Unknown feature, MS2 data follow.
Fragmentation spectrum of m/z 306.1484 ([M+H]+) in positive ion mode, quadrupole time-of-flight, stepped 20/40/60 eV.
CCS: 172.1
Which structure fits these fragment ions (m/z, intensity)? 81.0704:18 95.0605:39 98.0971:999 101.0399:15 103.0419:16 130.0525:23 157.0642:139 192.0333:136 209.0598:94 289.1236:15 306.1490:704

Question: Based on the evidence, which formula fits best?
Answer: C15H20ClN5
Question: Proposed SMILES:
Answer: CC1CC(NCc2ccc(Cl)cc2-n2cncn2)CCN1
